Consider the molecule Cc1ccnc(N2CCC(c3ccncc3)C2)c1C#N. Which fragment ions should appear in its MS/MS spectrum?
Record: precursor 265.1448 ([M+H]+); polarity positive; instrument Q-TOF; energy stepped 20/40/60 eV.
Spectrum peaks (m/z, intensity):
picco 265.145: 100 (C16H17N4+)
picco 146.072: 76 (C8H8N3+)
picco 120.081: 65 (C8H10N+)
picco 118.064: 20 (C8H8N+)
picco 132.081: 19 (C9H10N+)
picco 93.058: 10 (C6H7N+)
picco 104.050: 9 (C7H6N+)
picco 92.050: 7 (C6H6N+)
picco 106.066: 6 (C7H8N+)
picco 90.034: 5 (C6H4N+)
picco 130.066: 4 (C9H8N+)
picco 91.055: 4 (C7H7+)
picco 134.072: 4 (C7H8N3+)
picco 80.050: 4 (C5H6N+)
